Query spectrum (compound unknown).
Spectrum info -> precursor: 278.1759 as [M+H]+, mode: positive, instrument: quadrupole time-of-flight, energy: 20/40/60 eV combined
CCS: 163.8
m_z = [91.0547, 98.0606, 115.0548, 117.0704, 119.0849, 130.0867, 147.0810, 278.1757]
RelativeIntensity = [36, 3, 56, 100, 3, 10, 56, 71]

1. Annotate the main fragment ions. 147.0810 C10H11O+; 130.0867 C6H12NO2+; 117.0704 C9H9+; 115.0548 C9H7+; 91.0547 C7H7+
2. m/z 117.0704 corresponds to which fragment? C9H9+
3. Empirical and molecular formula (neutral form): C16H23NO3
4. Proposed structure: COC1CC(CO)N(Cc2cccc3c2CCOC3)C1
